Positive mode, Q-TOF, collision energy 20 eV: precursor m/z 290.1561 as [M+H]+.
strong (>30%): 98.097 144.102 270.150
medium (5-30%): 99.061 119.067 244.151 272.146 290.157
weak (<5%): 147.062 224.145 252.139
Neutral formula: C14H21F2NO3
What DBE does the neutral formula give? 4
What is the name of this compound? 1-(4,4-difluorocyclohexanecarbonyl)-3-methylpiperidine-2-carboxylic acid
What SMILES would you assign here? CC1CCCN(C(=O)C2CCC(F)(F)CC2)C1C(=O)O
